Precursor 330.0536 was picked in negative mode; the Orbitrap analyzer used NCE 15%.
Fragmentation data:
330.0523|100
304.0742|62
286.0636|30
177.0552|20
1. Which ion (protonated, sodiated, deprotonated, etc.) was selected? [M-H]-
2. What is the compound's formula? C17H14ClNO4
3. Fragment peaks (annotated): 286.0636 C16H13ClNO2-
4. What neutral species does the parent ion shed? CO2 (carbon dioxide) to 286.0636
5. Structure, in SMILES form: O=C(O)c1cc(N2C(=O)C3C4C=CC(CC4)C3C2=O)ccc1Cl
6. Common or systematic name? 2-chloro-5-(1,3-dioxo-1,3,3a,4,7,7a-hexahydro-2H-4,7-ethanoisoindol-2-yl)benzoic acid
